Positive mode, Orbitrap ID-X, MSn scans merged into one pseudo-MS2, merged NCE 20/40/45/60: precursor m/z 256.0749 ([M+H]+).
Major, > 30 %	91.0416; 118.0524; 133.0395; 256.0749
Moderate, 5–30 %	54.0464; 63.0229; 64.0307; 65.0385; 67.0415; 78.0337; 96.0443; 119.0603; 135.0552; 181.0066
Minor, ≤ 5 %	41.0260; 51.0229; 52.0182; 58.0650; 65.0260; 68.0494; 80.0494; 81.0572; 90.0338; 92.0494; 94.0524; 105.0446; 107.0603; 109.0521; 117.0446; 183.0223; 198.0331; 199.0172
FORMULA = C10H13N3O3S
FRAGMENTS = 181.0066 C7H5N2O2S+; 119.0603 C7H7N2+; 118.0524 C7H6N2+; 117.0446 C7H5N2+; 58.0650 C3H8N+
RDBE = 6
SMILES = CC(O)CNS(=O)(=O)c1c[nH]c2ncccc12
